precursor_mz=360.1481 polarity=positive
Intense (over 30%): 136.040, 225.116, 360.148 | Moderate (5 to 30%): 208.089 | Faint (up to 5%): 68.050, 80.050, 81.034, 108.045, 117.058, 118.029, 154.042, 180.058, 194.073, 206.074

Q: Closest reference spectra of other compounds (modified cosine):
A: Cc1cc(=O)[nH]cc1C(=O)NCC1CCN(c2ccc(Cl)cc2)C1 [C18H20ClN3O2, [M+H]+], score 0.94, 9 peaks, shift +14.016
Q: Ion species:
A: [M+H]+
Q: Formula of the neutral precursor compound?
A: C19H22ClN3O2
Q: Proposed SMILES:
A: [nH]1cc(C(=O)NCC2CCN(c3cc(Cl)ccc3C)C2)c(C)cc1=O
Q: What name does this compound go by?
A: N-{[1-(5-chloro-2-methylphenyl)pyrrolidin-3-yl]methyl}-4-methyl-6-oxo-1,6-dihydropyridine-3-carboxamide
Q: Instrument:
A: Bruker timsTOF Pro 2
Q: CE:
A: 20/40/60 eV combined
Q: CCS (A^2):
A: 188.5
